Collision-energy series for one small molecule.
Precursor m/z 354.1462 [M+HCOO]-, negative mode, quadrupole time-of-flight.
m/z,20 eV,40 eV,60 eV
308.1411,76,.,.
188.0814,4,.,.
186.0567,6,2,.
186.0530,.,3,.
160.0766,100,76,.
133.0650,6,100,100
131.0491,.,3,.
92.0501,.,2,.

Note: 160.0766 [C10H10NO-] is the top peak at low CE, replaced by 133.0650 [C9H9O-] once the energy is high.
Q: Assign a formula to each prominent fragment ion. 308.1411 C18H18N3O2-, 160.0766 C10H10NO-, 133.0650 C9H9O-. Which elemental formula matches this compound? C18H19N3O2. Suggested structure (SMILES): Cc1ccc(CNC(=O)NCc2oc3ccccc3c2C)cn1.
